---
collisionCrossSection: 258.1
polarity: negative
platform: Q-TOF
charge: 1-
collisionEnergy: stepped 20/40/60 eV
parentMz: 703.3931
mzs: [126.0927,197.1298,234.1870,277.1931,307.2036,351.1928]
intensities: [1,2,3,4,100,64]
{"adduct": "[2M-H]-", "formula": "C18H28N2O5", "smiles": "NC(=O)C1CCOC1C1CCN(C(=O)C(C(=O)O)C2CCCC2)CC1", "name": "3-{4-[(2R,3S)-3-carbamoyloxolan-2-yl]piperidin-1-yl}-2-cyclopentyl-3-oxopropanoic acid"}
